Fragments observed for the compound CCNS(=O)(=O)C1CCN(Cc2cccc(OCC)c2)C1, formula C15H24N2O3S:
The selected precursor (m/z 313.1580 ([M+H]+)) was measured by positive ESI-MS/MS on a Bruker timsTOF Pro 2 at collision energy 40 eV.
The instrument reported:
(135.081,100) C9H11O+ / (107.050,45) C7H7O+ / (91.055,23) C7H7+ / (79.054,18) C6H7+ / (77.039,9) C6H5+
(105.070,4) C8H9+
